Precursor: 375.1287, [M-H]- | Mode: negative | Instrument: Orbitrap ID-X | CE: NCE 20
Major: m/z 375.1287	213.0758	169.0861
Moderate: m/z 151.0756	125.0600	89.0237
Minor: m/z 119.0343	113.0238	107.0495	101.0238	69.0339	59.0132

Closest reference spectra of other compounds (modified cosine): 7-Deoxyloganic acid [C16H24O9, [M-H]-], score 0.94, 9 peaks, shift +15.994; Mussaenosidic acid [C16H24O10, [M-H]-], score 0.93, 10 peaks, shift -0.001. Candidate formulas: C22H26Cl2O (-0.3 ppm), C16H24O10 (-2.6 ppm), C14H17FN10S (+4.6 ppm); 59 CHNOPSFCl formulas within 5 ppm. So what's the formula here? C16H24O10. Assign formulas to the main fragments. 213.0758 C10H13O5-, 169.0861 C9H13O3-, 151.0756 C9H11O2-, 125.0600 C7H9O2-, 113.0238 C5H5O3-, 107.0495 C7H7O-, 101.0238 C4H5O3-, 89.0237 C3H5O3-. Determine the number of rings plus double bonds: 5. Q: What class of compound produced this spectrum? Lipids and lipid-like molecules > Prenol lipids > Terpene glycosides. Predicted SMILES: CC1C(O)CC2C(C(=O)O)=COC(OC3OC(CO)C(O)C(O)C3O)C21. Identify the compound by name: 8-Epiloganic acid. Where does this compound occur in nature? Strychnos lucida, Strychnos nux-vomica and others.
